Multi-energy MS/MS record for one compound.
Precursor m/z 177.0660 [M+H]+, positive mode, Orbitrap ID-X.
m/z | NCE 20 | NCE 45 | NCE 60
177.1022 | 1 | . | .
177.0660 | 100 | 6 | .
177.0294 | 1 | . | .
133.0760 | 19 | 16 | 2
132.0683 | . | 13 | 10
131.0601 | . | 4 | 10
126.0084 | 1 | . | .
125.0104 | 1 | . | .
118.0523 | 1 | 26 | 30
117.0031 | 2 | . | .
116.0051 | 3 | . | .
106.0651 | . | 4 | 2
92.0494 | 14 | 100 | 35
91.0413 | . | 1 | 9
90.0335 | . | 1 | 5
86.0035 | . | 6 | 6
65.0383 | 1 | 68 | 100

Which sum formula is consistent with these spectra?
C9H8N2O2
Output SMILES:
Cn1nc2ccccc2c1C(=O)O
What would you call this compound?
2-Methyl-2H-indazole-3-carboxylic acid
